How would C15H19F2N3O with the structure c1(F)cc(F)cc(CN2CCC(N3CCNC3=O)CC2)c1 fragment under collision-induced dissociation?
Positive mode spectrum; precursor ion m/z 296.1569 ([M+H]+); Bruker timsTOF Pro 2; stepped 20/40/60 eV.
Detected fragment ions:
101.0203 / 0.04
125.0718 / 0.03
127.0360 / 0.78
210.1095 / 0.48
296.1582 / 1.00
CCS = 164.8
